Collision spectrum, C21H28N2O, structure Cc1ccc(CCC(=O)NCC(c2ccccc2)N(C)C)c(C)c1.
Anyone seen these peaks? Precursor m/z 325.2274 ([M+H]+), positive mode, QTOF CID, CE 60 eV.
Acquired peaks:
strong (>30%): 103.0546 [C8H7+] 119.0860 [C9H11+] 120.0818 [C8H10N+]
medium (5-30%): 77.0390 [C6H5+] 91.0546 [C7H7+] 93.0705 [C7H9+] 117.0702 [C9H9+] 133.1018 [C10H13+]
weak (<5%): 79.0545 [C6H7+] 105.0701 [C8H9+] 115.0549 [C9H7+] 131.0857 [C10H11+]
